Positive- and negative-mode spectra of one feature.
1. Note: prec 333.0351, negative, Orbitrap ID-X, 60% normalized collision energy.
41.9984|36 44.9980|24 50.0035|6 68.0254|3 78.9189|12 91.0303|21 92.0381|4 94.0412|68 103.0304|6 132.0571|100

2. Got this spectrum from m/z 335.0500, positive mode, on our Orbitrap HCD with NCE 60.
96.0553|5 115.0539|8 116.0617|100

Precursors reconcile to 334.0424 from 333.0351 as [M-H]-; 334.0427 from 335.0500 as [M+H]+.
1. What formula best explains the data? C14H15BrN4O
2. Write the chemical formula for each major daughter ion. from the [M-H]- precursor, 94.0412 C4H4N3-, 78.9189 Br-, 68.0254 C2H2N3-, 50.0035 C3N-, 41.9984 CNO-
3. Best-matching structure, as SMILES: CC(NC(=O)C1(c2cccc(Br)c2)CC1)c1ncn[nH]1
